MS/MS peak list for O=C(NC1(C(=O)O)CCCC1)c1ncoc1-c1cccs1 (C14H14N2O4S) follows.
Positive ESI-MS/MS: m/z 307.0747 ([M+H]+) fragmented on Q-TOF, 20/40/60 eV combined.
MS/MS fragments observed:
94.9952 9
110.9904 17
122.0062 61
122.9904 2
150.0013 22
177.9961 83
261.0698 100
307.0749 3
